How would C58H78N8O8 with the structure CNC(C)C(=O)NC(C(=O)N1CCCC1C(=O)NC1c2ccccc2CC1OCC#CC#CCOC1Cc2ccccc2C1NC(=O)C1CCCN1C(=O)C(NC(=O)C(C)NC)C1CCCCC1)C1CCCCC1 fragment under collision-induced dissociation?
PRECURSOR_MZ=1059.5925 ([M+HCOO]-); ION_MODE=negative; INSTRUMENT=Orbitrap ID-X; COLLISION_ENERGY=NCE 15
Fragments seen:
469.280,100 451.270,57 320.197,50 [C17H26N3O3-] 338.207,47 371.175,11 692.378,7 227.118,5 245.129,5 223.144,4 [C12H19N2O2-] 114.056,4 240.102,3 561.305,3
